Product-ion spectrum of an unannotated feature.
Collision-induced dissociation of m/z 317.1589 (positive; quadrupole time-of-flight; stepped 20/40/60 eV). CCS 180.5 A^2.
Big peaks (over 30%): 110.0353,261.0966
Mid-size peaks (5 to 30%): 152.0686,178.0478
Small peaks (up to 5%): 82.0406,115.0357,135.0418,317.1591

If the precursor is [M+H]+, then M = 317.1589 - 1.0073 = 316.1516 Da.
Mass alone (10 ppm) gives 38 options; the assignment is C14H19F3N4O, error +1.7 ppm, RDBE 6.
Fragment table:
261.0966 C10H12F3N4O+, loss of butene (C4H8)
178.0478 C7H7F3NO+, loss of C7H13N3
152.0686 C6H9F3N+, loss of C8H11N3O
115.0357 C6H5F2+, loss of C8H15FN4O
110.0353 C4H4N3O+, loss of C10H16F3N
This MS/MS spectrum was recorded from CC(C)(C)n1cc(NC(=O)N2CC=C(C(F)(F)F)CC2)cn1, which has the formula C14H19F3N4O.
